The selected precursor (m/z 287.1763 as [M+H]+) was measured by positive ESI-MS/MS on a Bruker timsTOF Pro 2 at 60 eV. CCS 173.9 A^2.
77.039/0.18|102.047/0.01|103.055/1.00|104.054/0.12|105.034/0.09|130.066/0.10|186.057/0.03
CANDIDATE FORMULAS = C12H25F3N2S (-0.1 ppm), C14H23FN2O3 (-0.9 ppm), C17H22N2O2 (+3.1 ppm), C14H26ClF3 (+5.3 ppm), C12H20F2N6 (-9.5 ppm); 17 CHNOPSFCl formulas within 10 ppm
FORMULA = C17H22N2O2
FRAGMENTS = 130.066 C9H8N+, 77.039 C6H5+
SMILES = CCC(C)(CC)NC(=O)Cc1coc(-c2ccccc2)n1
NAME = N-(3-methylpentan-3-yl)-2-(2-phenyl-1,3-oxazol-4-yl)acetamide
